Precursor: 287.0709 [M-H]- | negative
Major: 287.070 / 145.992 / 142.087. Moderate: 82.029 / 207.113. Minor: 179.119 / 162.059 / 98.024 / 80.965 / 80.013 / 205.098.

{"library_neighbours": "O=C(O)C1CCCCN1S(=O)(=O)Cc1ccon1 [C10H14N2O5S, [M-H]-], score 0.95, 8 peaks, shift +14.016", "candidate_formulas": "C6H15Cl2FN8 (+0.3 ppm), C11H16N2O5S (+0.6 ppm), C17H14F2S (-0.9 ppm), C12H18ClN2O2P (-4.4 ppm), C11H19ClF2O2S (+6.7 ppm); 53 CHNOPSFCl formulas within 10 ppm", "formula": "C11H16N2O5S", "fragments": "145.992 C4H4NO3S-; 142.087 C7H12NO2-; 82.029 C4H4NO-", "smiles": "C1(C)CCCN(S(=O)(=O)Cc2ccon2)C1C(=O)O", "instrument": "Bruker timsTOF Pro 2", "collision_energy": "20 eV", "ccs": "158.1"}
